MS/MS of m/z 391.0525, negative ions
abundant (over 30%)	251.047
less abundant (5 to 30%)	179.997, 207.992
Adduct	[M-H]-
Candidate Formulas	C18H17ClN2O4S (+0.1 ppm), C26H13ClO2 (-1.6 ppm), C19H12N4O4S (+4.7 ppm); 109 CHNOPSFCl formulas within 5 ppm
Formula	C18H17ClN2O4S
Precursor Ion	C18H16ClN2O4S-
Groups	amide, benzene ring, thiazole, aryl chloride
Smiles	CCCCc1cc(=O)oc2cc(OCC(=O)Nc3nccs3)c(Cl)cc12
Name	2-[(4-butyl-6-chloro-2-oxo-2H-chromen-7-yl)oxy]-N-(1,3-thiazol-2-yl)acetamide
Instrument	Orbitrap ID-X
Collision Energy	NCE 60
